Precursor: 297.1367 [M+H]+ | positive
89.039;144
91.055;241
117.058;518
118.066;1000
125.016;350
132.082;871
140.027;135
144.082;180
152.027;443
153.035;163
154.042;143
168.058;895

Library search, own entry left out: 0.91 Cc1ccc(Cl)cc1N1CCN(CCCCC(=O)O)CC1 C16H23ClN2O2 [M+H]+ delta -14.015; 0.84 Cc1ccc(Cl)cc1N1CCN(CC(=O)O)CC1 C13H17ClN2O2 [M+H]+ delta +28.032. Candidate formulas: C15H21ClN2O2 (+0.9 ppm), C11H19F3N4S (+4.0 ppm), C13H26ClO3P (-4.7 ppm), C14H26Cl2O2 (-5.3 ppm); 30 CHNOPSFCl formulas within 10 ppm. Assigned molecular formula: C15H21ClN2O2. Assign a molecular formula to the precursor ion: C15H22ClN2O2+. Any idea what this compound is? 4-[4-(5-chloro-2-methylphenyl)piperazin-1-yl]butanoic acid. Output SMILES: Cc1ccc(Cl)cc1N1CCN(CCCC(=O)O)CC1. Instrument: Bruker timsTOF Pro 2. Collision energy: 60 eV. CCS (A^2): 172.6.
